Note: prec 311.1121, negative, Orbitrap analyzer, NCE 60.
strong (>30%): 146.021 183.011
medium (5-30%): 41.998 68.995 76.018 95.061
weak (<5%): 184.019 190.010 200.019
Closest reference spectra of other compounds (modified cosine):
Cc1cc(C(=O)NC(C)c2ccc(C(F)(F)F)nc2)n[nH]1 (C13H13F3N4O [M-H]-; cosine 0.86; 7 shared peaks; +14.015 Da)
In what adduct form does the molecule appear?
[M-H]-
Give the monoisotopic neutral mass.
312.1198
Candidate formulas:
C14H15F3N4O (-1.3 ppm), C9H21FN6OS2 (-2.7 ppm), C13H19F3O5 (+2.9 ppm), C7H12F4N10 (+3.6 ppm), C9H18F2N6O2S (+4.4 ppm); 22 CHNOPSFCl formulas within 5 ppm
Neutral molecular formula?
C14H15F3N4O
Give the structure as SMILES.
Cc1c(C(=O)NC(C)c2ccc(C(F)(F)F)nc2)cnn1C
